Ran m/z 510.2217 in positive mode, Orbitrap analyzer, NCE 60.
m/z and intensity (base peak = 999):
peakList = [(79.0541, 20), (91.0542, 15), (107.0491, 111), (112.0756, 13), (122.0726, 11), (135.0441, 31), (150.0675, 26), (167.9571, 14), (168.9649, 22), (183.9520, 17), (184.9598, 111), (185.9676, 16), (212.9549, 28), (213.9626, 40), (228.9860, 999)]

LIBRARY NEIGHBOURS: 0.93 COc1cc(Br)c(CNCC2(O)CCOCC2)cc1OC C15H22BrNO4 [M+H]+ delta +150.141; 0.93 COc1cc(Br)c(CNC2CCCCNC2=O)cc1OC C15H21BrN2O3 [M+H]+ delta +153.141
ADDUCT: [M]+
FORMULA: C26H41BrNO4+
CLASS: Monoterpenoids
SMILES: COc1cc(Br)c(C[N+]2(CCOCCC3CCC4CC3C4(C)C)CCOCC2)cc1OC
NAME: Pinaverium
